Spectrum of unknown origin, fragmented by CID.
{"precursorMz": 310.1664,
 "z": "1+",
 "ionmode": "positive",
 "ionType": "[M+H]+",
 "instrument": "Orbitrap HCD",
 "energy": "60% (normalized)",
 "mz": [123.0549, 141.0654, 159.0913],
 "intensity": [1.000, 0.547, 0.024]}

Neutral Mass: 309.1590
Precursor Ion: C17H20N5O+
Fragments: 123.0549 C6H7N2O+
Formula: C17H19N5O
Rdbe: 11
Groups: amide, benzene ring, imidazole, pyrazole
Smiles: Cc1cc(C(=O)N2CC(n3c(C)nc4ccccc43)C2)nn1C
